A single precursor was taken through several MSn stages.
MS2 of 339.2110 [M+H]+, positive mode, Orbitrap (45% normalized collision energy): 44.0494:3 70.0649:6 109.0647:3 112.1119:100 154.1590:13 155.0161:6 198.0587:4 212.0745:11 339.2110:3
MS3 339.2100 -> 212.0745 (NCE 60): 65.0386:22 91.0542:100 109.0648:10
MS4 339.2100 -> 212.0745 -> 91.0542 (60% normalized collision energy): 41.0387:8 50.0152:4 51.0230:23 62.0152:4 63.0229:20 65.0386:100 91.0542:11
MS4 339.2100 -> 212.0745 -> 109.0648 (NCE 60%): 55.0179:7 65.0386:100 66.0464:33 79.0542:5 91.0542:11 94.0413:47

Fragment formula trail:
C18H31N2O2S+ -(C8H17N)-> C10H14NO2S+ -(C3H7NO2S)-> C7H7+
Formula	C18H30N2O2S
Class	Benzenoids > Benzene and substituted derivatives > Benzenesulfonamides
Smiles	Cc1cccc(S(=O)(=O)N(C)C(C)CCN2CCC(C)CC2)c1
